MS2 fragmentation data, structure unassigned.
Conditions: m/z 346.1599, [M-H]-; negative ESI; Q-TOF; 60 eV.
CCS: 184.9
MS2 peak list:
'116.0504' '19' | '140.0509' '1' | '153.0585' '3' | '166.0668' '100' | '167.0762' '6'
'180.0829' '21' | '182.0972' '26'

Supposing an [M-H]- ion, M works out to 346.1599 + 1.0073 = 347.1672 Da.
Q: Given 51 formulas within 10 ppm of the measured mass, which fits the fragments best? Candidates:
C18H25N3O2S +1.2 ppm, 100%
C23H22FNO -3.9 ppm, 100%
C20H23F2NO2 -7.2 ppm, 100%
C18H22FN3O3 +7.7 ppm, 100%
C18H25N3O2S and C23H22FNO tie on the fragments. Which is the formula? C18H25N3O2S (+1.2 ppm, RDBE 8).
Interpretation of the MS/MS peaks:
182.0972 C13H12N-, loss of C5H12N2O2S
180.0829 C13H10N-, loss of C5H14N2O2S
166.0668 C12H8N-, loss of C6H16N2O2S
116.0504 C8H6N-, loss of C10H18N2O2S
Possible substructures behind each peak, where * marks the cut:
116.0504 *c1[nH]c2ccccc2c1*
Confirmed: CCN(CC)S(=O)(=O)N1CC=C(c2c(C)[nH]c3ccccc23)CC1 (C18H25N3O2S).
